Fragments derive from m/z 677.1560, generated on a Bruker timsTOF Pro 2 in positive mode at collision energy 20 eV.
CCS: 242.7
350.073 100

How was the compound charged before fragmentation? [2M+Na]+
Formula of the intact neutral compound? C14H12F3N3O3
Precursor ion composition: C28H24F6N6NaO6+
